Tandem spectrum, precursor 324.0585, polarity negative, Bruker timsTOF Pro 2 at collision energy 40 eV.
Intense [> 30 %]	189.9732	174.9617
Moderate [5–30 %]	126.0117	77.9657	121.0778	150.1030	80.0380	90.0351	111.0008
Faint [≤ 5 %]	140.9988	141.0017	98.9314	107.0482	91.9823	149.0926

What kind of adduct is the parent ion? [M-H]-
What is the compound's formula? C14H16ClN3O2S
Functional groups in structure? sulfonamide; benzene ring; piperidine; imidazole; aryl chloride
Structure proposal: O=S(=O)(c1ccccc1Cl)N1CCCC(c2ncc[nH]2)C1
